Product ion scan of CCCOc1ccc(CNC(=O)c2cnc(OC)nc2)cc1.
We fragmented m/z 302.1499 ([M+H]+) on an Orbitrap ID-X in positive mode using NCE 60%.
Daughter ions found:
Mz=54.0336 ab=2, Mz=55.0176 ab=7, Mz=82.0284 ab=5, Mz=95.0488 ab=6 ion=C6H7O+, Mz=96.0440 ab=3, Mz=100.0390 ab=6, Mz=107.0488 ab=100 ion=C7H7O+, Mz=122.0597 ab=19 ion=C7H8NO+, Mz=139.0499 ab=7 ion=C6H7N2O2+
